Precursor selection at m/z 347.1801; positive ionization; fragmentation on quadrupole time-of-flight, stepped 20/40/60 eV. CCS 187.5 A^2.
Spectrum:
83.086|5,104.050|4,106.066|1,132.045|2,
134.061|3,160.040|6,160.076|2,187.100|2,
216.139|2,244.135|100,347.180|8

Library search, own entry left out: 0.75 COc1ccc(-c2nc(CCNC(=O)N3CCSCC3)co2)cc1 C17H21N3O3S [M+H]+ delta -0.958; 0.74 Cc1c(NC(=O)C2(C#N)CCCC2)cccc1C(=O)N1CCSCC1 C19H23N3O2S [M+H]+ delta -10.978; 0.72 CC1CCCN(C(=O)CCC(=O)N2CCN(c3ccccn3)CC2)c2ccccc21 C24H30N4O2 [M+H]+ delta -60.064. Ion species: [M+H]+. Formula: C19H26N2O2S. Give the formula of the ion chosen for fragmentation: C19H27N2O2S+. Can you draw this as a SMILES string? C=CC(C)(CC)C(=O)Nc1cccc(C(=O)N2CCSCC2)c1C.
